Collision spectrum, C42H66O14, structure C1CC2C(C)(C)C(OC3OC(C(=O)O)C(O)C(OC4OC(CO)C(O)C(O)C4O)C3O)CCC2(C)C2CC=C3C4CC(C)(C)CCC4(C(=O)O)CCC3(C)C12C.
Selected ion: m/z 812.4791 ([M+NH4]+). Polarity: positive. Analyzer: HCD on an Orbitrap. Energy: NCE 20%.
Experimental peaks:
mz_values = [439.3576, 163.0603, 191.1797, 339.0925, 247.1697, 145.0497, 205.1956, 141.0185, 159.0289, 321.0821, 127.0391, 203.1798, 393.3526, 177.0397, 261.1848, 217.1956, 235.1699, 85.0283, 249.1853, 91.0390];
intensity_values = [100.0, 81.3, 32.4, 27.6, 24.5, 17.9, 17.6, 17.5, 17.5, 10.7, 10.4, 9.8, 7.2, 6.3, 6.3, 5.3, 4.6, 4.1, 4.0, 3.8];
